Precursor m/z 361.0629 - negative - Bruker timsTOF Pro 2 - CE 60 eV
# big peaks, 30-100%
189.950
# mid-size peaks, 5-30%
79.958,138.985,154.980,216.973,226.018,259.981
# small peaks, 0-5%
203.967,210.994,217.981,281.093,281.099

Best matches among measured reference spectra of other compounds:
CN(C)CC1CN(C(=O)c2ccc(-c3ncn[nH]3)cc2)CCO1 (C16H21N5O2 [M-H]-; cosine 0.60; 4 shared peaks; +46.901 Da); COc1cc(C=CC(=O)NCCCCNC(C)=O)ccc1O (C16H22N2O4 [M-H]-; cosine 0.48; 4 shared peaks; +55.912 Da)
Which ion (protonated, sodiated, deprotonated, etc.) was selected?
[M-H]-
Neutral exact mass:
362.0703
Composition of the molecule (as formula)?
C14H19ClN2O5S
Any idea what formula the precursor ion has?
C14H18ClN2O5S-
Which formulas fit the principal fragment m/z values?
226.018 C9H8NO4S-; 189.950 C6H3ClO3S-; 138.985 C6H3O2S-
Unsaturation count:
6
Structure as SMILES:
CC(CN1CCOCC1)NS(=O)(=O)c1ccc(C(=O)O)c(Cl)c1
